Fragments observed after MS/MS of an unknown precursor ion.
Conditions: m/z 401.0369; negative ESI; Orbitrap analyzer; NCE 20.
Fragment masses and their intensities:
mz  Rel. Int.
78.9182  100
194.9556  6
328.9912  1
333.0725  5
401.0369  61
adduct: [M-H]-
formula: C16H15BrN6O2
groups: amide, benzene ring, pyrazole, pyrimidine, aryl bromide
smiles: CNC(=O)Cn1cc(Nc2cc(Oc3ccccc3Br)ncn2)cn1
